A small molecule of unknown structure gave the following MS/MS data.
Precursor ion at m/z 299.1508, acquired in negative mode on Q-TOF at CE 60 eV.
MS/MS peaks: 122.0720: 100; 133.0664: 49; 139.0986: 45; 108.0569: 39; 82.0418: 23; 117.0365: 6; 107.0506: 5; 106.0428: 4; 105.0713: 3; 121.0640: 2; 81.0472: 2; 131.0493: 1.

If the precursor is [M-H]-, then M = 299.1508 + 1.0073 = 300.1581 Da.
Mass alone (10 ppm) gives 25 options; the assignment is C16H20N4O2, error -1.8 ppm, RDBE 9.
Main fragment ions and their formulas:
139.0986 C6H11N4-, loss of C10H8O2
133.0664 C9H9O-, loss of C7H10N4O
122.0720 C6H8N3-, loss of C10H11NO2
117.0365 C8H5O-, loss of C8H14N4O
108.0569 C5H6N3-, loss of C11H13NO2
107.0506 C7H7O-, loss of C9H12N4O
82.0418 C3H4N3-, loss of C13H15NO2
The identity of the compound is CCC(NC(=O)C1CCOc2ccccc21)c1nc(C)n[nH]1, formula C16H20N4O2.
